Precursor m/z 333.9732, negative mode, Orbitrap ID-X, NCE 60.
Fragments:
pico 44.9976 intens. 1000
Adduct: [M+HCOO]-
Formula: C10H9BrFNO3
Smiles: O=C1OC(CO)CN1c1ccc(Br)c(F)c1
